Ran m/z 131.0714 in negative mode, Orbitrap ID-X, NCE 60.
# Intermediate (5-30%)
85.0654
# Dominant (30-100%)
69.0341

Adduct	[M-H]-
Neutral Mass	132.0786
Formula	C6H12O3
Rdbe	1
Class	Fatty acids and conjugates
Smiles	CC(C)CC(O)C(=O)O
Name	(R)-2-Hydroxy-4-methylpentanoic acid
